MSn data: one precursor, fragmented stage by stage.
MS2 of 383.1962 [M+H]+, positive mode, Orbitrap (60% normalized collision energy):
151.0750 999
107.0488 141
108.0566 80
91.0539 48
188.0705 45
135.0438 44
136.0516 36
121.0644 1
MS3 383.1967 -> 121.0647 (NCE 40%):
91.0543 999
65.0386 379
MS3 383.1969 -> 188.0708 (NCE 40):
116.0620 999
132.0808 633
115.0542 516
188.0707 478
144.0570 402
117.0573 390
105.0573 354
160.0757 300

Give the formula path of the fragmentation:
C22H27N2O4+ -(C14H18N2O3)-> C8H9O+
C22H27N2O4+ -(C11H17NO2)-> C11H10NO2+
{"formula": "C22H26N2O4", "smiles": "CCN(Cc1ccc(OC)c(OC)c1)C(=O)c1ccc2c(c1)CCCC(=O)N2"}
